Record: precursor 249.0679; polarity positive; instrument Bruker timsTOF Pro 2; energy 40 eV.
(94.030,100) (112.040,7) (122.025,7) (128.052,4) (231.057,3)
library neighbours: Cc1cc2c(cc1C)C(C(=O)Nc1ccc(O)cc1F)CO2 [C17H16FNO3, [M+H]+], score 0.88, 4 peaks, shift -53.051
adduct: [M+H]+
formula: C12H9FN2O3
fragments: 128.052 C6H7FNO+
smiles: O=C(Nc1cccc(O)c1F)c1ncccc1O
